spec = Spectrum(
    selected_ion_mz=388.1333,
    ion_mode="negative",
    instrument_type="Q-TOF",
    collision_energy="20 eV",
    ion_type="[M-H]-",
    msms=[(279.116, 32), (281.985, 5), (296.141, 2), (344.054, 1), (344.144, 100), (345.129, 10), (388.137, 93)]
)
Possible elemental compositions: C19H23N3O4S (-0.9 ppm), C13H22F3N3O7 (-1.0 ppm), C20H16FN7O (+1.4 ppm), C19H29ClFNS2 (-2.1 ppm), C17H28NO5PS (-5.2 ppm); 112 CHNOPSFCl formulas within 10 ppm. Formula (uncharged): C19H23N3O4S. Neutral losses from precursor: CHNO (isocyanic acid) to 345.129; CO2 (carbon dioxide) to 344.144. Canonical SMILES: CSC1(CNC(=O)c2ccc(-n3ncc(C(=O)O)c3C)cc2)CCOCC1.
